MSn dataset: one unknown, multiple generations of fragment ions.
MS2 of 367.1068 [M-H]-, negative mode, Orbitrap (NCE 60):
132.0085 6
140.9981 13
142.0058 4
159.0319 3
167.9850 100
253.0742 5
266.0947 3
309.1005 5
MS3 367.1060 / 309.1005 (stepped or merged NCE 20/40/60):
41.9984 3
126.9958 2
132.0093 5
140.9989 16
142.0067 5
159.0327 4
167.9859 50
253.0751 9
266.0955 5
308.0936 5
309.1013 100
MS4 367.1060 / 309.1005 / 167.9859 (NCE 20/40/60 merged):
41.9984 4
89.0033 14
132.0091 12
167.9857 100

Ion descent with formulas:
C17H20ClN2O5-, minus C2H2O2 gives C15H18ClN2O3-, minus C8H15NO gives C7H3ClNO2-
Formula: C17H21ClN2O5
Smiles: CCC(=O)N1CCCCC1C(=O)Nc1ccc(OCC(=O)O)c(Cl)c1
